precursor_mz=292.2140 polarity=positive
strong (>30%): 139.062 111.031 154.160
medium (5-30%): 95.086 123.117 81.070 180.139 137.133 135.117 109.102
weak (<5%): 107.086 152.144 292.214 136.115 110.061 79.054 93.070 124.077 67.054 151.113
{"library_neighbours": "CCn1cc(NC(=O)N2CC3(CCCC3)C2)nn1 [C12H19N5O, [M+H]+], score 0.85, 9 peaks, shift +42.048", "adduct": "[M+H]+", "formula": "C15H25N5O", "fragments": "180.139 C11H18NO+, 154.160 C10H20N+, 139.062 C5H7N4O+, 137.133 C10H17+, 123.117 C9H15+, 111.031 C3H3N4O+, 95.086 C7H11+, 81.070 C6H9+", "smiles": "CCn1cc(NC(=O)N2CC3CCC(C)(C2)C3(C)C)nn1", "instrument": "Bruker timsTOF Pro 2", "collision_energy": "40 eV", "ccs": "175.7"}
